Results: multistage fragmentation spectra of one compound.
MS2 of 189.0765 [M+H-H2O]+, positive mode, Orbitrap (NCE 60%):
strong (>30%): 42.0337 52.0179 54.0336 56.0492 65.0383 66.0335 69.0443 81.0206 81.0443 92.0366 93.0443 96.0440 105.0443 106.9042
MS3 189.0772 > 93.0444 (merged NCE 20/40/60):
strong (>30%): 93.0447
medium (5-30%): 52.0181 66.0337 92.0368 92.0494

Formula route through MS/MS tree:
C9H9N4O+ -(C4H4N2O)-> C5H5N2+
Determine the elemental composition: C9H10N4O2. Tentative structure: Cc1nn(C)c(-n2cccn2)c1C(=O)O.
